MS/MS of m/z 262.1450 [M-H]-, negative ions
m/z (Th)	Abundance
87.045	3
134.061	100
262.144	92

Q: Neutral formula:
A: C15H21NO3
Q: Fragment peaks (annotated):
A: 134.061 C8H8NO-; 87.045 C4H7O2-
Q: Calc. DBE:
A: 6
Q: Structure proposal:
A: Cc1cccc(C(=O)NC(C)(C)C(C)(C)C(=O)O)c1
Q: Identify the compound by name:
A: 2,2,3-trimethyl-3-[(3-methylphenyl)formamido]butanoic acid
Q: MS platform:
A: Bruker timsTOF Pro 2
Q: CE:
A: 20 eV
Q: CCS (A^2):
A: 167.2
